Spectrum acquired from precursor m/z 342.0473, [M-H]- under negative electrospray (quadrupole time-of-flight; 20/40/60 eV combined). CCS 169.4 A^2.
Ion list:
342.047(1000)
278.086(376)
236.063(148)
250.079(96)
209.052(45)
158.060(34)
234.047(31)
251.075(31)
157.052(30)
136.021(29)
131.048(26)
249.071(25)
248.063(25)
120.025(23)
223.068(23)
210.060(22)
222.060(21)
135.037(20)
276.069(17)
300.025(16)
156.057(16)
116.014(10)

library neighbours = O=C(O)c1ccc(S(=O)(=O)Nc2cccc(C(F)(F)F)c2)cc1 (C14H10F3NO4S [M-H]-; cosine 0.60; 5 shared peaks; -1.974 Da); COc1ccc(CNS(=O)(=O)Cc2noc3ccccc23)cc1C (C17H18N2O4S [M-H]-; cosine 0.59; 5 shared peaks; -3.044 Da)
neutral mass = 343.0539
formula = C15H10FN5O2S
groups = aniline nitrogen, nitrile, sulfonamide, benzene ring, aryl fluoride
smiles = c1(-c2cccc(NS(=O)(=O)c3cccc(F)c3C#N)c2)nnc[nH]1
